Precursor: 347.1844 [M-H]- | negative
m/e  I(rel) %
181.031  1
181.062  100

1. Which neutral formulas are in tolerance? C16H29F5S (+1.9 ppm), C16H24N6O3 (+2.0 ppm), C16H32N2O2S2 (+3.3 ppm), C14H21FN10 (-5.1 ppm), C11H22F2N10O (-8.4 ppm); 37 CHNOPSFCl formulas within 10 ppm
2. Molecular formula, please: C16H24N6O3
3. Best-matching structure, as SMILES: CC(C)c1noc(C(NC(=O)Nc2ccn(C)n2)C2CCOCC2)n1
4. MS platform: Bruker timsTOF Pro 2
5. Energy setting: 20 eV
6. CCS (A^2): 205.9
